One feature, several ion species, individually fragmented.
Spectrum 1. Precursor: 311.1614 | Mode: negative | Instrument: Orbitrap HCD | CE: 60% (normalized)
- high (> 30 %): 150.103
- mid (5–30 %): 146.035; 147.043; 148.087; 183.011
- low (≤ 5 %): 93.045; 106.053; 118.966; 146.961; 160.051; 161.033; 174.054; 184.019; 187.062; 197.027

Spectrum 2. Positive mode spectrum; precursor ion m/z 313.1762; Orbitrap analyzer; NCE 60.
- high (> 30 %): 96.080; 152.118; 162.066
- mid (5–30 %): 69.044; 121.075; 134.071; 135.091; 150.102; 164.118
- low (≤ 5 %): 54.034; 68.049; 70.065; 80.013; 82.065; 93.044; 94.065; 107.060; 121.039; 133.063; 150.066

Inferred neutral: 312.1687 from 311.1614 as [M-H]-; 312.1689 from 313.1762 as [M+H]+
{"formula": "C16H20N6O", "fragments": "from the [M+H]+ precursor, 162.066 C8H8N3O+, 152.118 C8H14N3+, 150.102 C8H12N3+, 135.091 C8H11N2+, 96.080 C6H10N+", "smiles": "COc1ccc2[nH]c(CN3CCC(c4ncc[nH]4)CC3)nc2n1"}
